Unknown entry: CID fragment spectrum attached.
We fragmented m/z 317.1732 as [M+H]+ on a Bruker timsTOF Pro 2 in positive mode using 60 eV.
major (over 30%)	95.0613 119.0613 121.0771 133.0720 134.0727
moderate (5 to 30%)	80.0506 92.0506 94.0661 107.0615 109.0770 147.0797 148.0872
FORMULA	C15H20N6O2
SMILES	CN1C(=O)CC(NCc2nc(C3CC3)no2)C1c1ccnn1C
